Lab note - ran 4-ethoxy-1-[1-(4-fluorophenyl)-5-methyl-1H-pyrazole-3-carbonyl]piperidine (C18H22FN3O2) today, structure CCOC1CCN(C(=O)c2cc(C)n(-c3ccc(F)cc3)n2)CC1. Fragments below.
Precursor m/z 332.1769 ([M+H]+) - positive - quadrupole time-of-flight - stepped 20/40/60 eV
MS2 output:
m/z	107.0296	134.0407	148.0561	160.0434	203.0622	232.0886	286.1359	332.1777
int	2	7	4	20	100	2	18	30
assignment	-	-	-	C9H5FN2+	C11H8FN2O+	C12H11FN3O+	C16H17FN3O+	C18H23FN3O2+
